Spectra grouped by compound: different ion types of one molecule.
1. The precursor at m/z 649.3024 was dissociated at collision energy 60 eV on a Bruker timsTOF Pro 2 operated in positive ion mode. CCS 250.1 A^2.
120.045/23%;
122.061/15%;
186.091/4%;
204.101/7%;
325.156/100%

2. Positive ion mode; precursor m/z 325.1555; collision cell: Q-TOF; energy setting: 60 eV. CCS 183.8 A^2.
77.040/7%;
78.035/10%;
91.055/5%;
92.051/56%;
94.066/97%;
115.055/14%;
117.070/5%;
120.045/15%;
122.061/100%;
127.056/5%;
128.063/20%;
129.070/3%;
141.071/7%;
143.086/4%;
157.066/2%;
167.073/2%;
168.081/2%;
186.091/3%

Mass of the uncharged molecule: 324.1476 from 649.3024 as [2M+H]+; 324.1482 from 325.1555 as [M+H]+.
Q: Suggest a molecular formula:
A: C19H20N2O3
Q: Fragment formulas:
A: from the [M+H]+ precursor, 128.063 C10H8+, 122.061 C7H8NO+, 120.045 C7H6NO+, 94.066 C6H8N+, 92.051 C6H6N+
Q: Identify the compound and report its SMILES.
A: Cc1ccc(C(=O)N2CCC(c3ccccc3C(=O)O)CC2)cn1
